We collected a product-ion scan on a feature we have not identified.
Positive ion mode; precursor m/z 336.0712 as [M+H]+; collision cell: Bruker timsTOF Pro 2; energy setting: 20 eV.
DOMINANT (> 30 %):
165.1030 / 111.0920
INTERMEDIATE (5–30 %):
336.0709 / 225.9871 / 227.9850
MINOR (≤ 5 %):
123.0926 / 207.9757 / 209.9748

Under [M+H]+, neutral M equals 336.0712 - 1.0073 = 335.0639 Da.
The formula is C15H18BrN3O (+1.8 ppm, RDBE 8).
Taking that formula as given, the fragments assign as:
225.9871 C9H9BrNO+, loss of C6H10N2
165.1030 C9H13N2O+, loss of C6H6BrN
111.0920 C6H11N2+, loss of C9H8BrNO
Top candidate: N-(4-bromophenyl)-3-(3,4,5-trimethyl-1H-pyrazol-1-yl)propanamide, C15H18BrN3O, SMILES c1(C)c(C)c(C)nn1CCC(=O)Nc1ccc(Br)cc1
